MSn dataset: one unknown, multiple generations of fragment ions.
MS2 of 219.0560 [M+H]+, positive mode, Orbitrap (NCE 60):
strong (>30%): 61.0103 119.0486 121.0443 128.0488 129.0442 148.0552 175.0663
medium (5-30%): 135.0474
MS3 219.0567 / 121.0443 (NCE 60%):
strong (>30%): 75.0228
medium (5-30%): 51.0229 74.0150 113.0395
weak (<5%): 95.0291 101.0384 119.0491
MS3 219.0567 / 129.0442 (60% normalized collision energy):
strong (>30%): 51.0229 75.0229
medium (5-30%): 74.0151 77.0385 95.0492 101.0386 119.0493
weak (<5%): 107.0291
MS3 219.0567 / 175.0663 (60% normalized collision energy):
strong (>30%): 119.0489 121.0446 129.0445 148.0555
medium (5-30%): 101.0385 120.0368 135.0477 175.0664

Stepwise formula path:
C11H8FN2O2+, minus CO2 gives C10H8FN2+
Suggest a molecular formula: C11H7FN2O2
Compound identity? 2-fluoro-4-(pyrimidin-5-yl)benzoic acid
Enter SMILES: O=C(O)c1ccc(-c2cncnc2)cc1F
